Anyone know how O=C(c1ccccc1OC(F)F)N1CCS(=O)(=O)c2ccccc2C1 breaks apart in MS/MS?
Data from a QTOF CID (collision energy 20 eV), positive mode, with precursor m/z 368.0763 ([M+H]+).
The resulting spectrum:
SMALL PEAKS (up to 5%): 194.063 | MID-SIZE PEAKS (5 to 30%): 228.050; 368.077 [C17H16F2NO4S+] | BIG PEAKS (over 30%): 171.026; 348.071 [C17H15FNO4S+]
